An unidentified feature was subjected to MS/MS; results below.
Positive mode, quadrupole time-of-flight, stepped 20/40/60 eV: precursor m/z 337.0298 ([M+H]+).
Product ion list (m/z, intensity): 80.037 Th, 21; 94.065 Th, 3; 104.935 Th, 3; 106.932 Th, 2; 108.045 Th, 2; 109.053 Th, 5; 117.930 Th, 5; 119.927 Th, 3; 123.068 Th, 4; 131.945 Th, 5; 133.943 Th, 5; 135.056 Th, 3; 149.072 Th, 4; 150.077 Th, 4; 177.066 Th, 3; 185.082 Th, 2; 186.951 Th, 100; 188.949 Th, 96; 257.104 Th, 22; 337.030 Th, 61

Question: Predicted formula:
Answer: C13H13BrN4O2
Question: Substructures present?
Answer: amide, pyridine, pyrazole, aryl bromide
Question: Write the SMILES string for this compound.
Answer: Cc1cnc2c(c1)N(C(=O)c1c(Br)cnn1C)CCO2
